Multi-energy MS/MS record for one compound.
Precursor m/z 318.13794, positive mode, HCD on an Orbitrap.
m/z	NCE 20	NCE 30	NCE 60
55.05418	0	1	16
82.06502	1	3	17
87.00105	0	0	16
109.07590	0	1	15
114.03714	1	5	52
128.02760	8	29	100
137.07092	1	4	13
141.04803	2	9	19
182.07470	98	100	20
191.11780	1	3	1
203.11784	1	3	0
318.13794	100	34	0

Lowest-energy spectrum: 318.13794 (C15H20N5OS+) on top. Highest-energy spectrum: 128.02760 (C4H6N3S+) on top.
What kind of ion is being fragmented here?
[M+H]+
Composition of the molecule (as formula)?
C15H19N5OS
Inferred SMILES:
Cc1nsc(N2CCC(COc3ccc(C4CC4)nn3)C2)n1
